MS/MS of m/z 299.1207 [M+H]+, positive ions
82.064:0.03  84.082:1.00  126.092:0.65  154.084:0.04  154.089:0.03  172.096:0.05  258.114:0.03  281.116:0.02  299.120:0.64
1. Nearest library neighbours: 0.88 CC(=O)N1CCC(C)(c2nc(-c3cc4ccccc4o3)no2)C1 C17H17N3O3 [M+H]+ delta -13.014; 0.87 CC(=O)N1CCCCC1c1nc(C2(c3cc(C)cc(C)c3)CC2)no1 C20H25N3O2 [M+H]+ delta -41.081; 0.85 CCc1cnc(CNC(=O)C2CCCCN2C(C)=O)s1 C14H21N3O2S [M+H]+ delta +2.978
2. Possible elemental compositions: C14H16F2N2O3 (+1.8 ppm), C12H18F4N2S (+2.5 ppm), C8H17F2N6O2P (+5.2 ppm); 37 CHNOPSFCl formulas within 10 ppm
3. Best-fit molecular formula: C14H16F2N2O3
4. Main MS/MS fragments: 126.092 C7H12NO+; 84.082 C5H10N+
5. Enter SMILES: CC(=O)N1CCC(C)(C(=O)Nc2cc(F)cc(F)c2O)C1
6. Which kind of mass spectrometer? Bruker timsTOF Pro 2
7. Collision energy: 20 eV
8. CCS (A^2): 170.3
